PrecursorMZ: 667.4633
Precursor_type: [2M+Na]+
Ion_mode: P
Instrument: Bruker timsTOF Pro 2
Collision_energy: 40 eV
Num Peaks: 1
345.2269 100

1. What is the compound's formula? C17H30N4O2
2. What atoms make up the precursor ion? C34H60N8NaO4+
3. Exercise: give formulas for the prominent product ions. 345.2269 C17H30N4NaO2+
